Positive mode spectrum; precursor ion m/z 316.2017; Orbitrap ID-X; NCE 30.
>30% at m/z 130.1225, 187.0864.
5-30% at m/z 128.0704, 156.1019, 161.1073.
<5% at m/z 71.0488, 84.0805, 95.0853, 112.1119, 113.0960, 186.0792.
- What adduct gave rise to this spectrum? [M+H]+
- Formula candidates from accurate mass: C8H23F2N9O2 (+0.5 ppm), C18H25N3O2 (-0.8 ppm), C9H27FN7O2P (-1.2 ppm), C13H25F4N3O (+3.3 ppm), C11H22FN9O (+4.1 ppm); 11 CHNOPSFCl formulas within 5 ppm
- Formula: C18H25N3O2
- Which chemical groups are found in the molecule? alcohol; urea; benzene ring; indole; piperidine
- Tentative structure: C1CCC(CCO)N(C(=O)Nc2cn(CC)c3ccccc23)C1
